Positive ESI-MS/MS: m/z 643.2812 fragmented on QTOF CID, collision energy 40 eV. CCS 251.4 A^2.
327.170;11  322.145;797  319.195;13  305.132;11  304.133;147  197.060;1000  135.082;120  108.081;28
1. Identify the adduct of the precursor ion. [2M+H]+
2. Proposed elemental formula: C20H19NO3
3. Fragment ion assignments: 322.145 C20H20NO3+; 304.133 C20H18NO2+; 197.060 C13H9O2+
4. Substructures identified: amide, alcohol, benzene ring, piperidine, alkyne
5. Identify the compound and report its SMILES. C#CC1(O)CCN(C(=O)c2ccccc2Oc2ccccc2)CC1
6. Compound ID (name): 4-ethynyl-1-(2-phenoxybenzoyl)piperidin-4-ol
